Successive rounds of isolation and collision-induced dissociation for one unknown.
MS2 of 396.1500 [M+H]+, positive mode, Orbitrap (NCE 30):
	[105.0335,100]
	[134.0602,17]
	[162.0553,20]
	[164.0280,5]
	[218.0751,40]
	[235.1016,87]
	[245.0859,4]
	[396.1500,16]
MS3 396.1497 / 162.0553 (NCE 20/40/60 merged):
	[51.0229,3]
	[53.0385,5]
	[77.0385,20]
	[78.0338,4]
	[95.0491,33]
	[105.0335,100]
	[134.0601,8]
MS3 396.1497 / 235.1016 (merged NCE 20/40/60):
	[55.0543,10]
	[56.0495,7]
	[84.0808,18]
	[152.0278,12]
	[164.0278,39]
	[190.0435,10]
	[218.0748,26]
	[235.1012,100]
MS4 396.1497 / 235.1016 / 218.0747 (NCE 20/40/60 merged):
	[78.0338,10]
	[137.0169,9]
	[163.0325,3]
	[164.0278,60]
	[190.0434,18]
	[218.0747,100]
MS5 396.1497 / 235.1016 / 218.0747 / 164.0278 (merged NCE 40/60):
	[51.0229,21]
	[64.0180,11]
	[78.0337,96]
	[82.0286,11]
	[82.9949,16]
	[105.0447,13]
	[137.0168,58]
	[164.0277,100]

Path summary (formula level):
C20H22N5O2S+, minus C11H14N4S gives C9H8NO2+
C20H22N5O2S+, minus C9H7NO2 gives C11H15N4S+, minus H3N gives C11H12N3S+, minus C4H6 gives C7H6N3S+
Formula	C20H21N5O2S
Smiles	O=C(CNC(=O)c1ccccc1)NC1CCN(c2nc3cccnc3s2)CC1
